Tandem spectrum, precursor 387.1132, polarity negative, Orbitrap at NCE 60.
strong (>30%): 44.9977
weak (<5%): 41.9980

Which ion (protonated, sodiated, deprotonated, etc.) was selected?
[M+HCOO]-
Theoretical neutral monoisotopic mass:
342.1150
Proposed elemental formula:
C17H18N4O2S
Notes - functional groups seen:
amide, benzene ring, thiophene
Compound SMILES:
c1cc(C(=O)NCc2cn(-c3ccsc3)nn2)ccc1OC(C)C
